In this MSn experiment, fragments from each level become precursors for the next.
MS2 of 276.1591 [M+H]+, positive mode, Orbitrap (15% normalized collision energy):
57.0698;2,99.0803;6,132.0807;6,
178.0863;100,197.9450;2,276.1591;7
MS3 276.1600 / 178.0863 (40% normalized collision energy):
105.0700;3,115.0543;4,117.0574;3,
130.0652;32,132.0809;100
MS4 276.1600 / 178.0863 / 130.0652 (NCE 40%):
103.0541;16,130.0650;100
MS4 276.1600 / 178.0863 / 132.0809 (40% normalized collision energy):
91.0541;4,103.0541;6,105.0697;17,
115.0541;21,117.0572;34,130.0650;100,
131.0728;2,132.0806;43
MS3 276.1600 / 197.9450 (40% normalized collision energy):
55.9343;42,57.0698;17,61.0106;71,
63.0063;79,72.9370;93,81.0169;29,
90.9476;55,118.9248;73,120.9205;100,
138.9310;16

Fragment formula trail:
C16H22NO3+, minus C6H10O gives C10H12NO2+, minus CH4O2 gives C9H8N+
C16H22NO3+, minus C6H10O gives C10H12NO2+, minus CH2O2 gives C9H10N+
Chemical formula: C16H21NO3. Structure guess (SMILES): CC(C)(C)CC(=O)N1Cc2ccccc2CC1C(=O)O.
